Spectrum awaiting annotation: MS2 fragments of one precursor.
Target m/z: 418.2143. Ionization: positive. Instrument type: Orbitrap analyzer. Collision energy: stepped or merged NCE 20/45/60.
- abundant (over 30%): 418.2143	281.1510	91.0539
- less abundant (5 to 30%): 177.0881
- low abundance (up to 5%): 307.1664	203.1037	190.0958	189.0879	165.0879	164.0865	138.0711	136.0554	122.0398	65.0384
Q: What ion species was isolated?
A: [M+H]+
Q: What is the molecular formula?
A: C23H24FN7
Q: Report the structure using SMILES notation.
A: Cn1ncc2c(NCc3ccccc3)nc(N3CCN(c4ccc(F)cc4)CC3)nc21
